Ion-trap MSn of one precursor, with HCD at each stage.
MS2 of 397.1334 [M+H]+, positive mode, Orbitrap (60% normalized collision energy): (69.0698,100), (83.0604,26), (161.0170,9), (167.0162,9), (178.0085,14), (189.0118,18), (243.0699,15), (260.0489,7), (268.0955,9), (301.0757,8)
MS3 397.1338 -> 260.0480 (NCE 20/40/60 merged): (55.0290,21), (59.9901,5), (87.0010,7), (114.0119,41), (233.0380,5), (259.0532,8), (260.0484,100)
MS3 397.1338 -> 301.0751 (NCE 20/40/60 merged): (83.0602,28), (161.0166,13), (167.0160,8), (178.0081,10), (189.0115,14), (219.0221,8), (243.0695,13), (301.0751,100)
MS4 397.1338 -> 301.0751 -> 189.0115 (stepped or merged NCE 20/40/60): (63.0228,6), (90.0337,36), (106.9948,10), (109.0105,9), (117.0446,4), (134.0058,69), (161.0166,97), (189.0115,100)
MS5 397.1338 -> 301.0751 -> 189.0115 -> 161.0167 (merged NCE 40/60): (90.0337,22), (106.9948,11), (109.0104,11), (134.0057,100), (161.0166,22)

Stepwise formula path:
C20H21N4O3S+ -(C6H8O)-> C14H13N4O2S+
- Formula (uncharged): C20H20N4O3S
- Write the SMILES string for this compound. Cc1cc(NC(=O)C2CCCC2)n(-c2nc(-c3ccc4c(c3)OCO4)cs2)n1
